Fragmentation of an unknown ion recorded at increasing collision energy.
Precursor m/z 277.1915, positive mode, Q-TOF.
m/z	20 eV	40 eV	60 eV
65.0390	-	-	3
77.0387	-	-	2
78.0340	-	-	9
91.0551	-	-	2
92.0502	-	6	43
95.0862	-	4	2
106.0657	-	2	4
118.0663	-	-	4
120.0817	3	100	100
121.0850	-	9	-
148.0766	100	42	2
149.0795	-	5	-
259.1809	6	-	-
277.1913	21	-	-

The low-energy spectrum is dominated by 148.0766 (C9H10NO+), the high-energy spectrum by 120.0817 (C8H10N+).
adduct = [M+H]+
fragments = 148.0766 C9H10NO+, 120.0817 C8H10N+, 92.0502 C6H6N+
formula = C16H24N2O2
smiles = O=C(CCCc1ccccn1)NCC1CCCCC1O
